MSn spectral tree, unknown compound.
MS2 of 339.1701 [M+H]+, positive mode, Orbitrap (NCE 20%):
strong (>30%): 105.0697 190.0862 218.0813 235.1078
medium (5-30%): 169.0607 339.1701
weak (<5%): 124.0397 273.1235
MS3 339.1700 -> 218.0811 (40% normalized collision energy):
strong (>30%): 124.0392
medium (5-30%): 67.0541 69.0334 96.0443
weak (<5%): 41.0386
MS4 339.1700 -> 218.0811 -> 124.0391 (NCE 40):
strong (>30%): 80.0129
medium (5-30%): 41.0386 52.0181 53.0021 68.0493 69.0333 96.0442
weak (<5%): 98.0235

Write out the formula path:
C20H23N2O3+ -(C8H11N)-> C12H12NO3+ -(C6H6O)-> C6H6NO2+
Provide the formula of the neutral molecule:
C20H22N2O3
Best-matching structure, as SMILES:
CC(NC(=O)C(C)N1C(=O)C2C3C=CC(C3)C2C1=O)c1ccccc1
